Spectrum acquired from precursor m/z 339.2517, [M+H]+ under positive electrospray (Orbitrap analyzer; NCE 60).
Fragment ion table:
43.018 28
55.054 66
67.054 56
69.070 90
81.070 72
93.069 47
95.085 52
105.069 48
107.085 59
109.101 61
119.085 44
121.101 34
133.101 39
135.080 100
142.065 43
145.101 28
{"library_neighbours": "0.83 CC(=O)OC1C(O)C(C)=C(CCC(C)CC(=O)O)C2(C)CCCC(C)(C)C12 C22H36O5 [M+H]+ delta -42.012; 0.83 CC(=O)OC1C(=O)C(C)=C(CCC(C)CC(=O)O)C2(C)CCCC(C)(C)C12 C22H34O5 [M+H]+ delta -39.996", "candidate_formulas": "C13H31FN6O3 (+0.8 ppm), C18H36F2OS (-3.2 ppm), C18H33F3O2 (+3.4 ppm), C20H34O4 (-3.8 ppm); 8 CHNOPSFCl formulas within 5 ppm", "formula": "C20H34O4", "diagnostic_ions": "69.070 = prenyl cation", "smiles": "CC1=CC(=O)C2C(C)(C)CCCC2(C)C1CCC(C)(O)C(O)CO"}
